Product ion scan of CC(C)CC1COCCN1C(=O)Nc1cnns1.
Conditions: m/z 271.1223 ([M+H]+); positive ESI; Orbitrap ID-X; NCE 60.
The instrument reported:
W below 5%:
44.9792
M 5-30%:
42.0337, 44.0493, 58.0649, 70.0284, 71.9899, 83.0851, 86.0597, 88.0389, 114.0546, 127.9909
S above 30% of base peak:
55.0540
